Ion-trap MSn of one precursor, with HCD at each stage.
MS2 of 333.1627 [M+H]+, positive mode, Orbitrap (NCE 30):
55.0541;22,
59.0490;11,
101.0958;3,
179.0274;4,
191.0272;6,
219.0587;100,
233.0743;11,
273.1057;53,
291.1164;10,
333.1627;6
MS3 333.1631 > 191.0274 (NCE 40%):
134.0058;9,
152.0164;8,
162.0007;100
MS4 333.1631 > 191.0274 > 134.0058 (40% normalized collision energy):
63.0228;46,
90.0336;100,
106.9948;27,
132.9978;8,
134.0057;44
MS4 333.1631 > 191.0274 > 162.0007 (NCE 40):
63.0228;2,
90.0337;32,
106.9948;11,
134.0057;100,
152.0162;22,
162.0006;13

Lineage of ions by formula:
C18H25N2O2S+ -(C9H18O)-> C9H7N2OS+ -(C2H3NO)-> C7H4NS+
C18H25N2O2S+ -(C9H18O)-> C9H7N2OS+ -(CH3N)-> C8H4NOS+
1. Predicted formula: C18H24N2O2S
2. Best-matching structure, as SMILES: n1(CCCOC(C)C)c(SCC2CC2)nc2ccccc2c1=O
